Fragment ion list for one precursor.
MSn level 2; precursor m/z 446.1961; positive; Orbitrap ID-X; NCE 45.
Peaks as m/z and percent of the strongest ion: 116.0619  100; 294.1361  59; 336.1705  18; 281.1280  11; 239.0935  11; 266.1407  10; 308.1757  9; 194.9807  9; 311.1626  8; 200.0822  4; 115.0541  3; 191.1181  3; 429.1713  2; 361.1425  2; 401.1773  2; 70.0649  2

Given [M+H]+, one obtains M = 446.1961 - 1.0073 = 445.1888 Da.
Exam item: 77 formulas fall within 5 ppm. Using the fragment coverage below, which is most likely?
C17H25F2N7O5 +0.7 ppm, 91%
C22H28ClN5O3 +1.7 ppm, 95%
C20H27N7O3S -1.8 ppm, 96%
C21H28N5O4P +2.1 ppm, 95%
Selected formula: C20H27N7O3S (error -1.8 ppm, RDBE 11).
Annotated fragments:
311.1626 C16H19N6O+, loss of C4H9NO2S
294.1361 C16H16N5O+, loss of C4H12N2O2S
266.1407 C15H16N5+, loss of C5H12N2O3S
239.0935 C13H11N4O+, loss of C7H17N3O2S
116.0619 C9H8+, loss of C11H20N7O3S
To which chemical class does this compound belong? Organoheterocyclic compounds > Diazinanes > Piperazines
Matched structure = Cerdulatinib, C20H27N7O3S, CCS(=O)(=O)N1CCN(c2ccc(Nc3ncc(C(N)=O)c(NC4CC4)n3)cc2)CC1
